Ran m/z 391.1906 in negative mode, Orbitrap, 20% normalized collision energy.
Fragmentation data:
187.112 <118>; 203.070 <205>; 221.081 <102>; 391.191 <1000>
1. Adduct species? [M-H]-
2. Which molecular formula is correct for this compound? C25H28O4
3. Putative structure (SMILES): CC(C)=CCc1cc(C2CC(=O)c3ccc(O)c(CC=C(C)C)c3O2)ccc1O
4. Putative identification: Glabrol
5. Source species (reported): Glycyrrhiza glabra, Sophora jaubertii and others
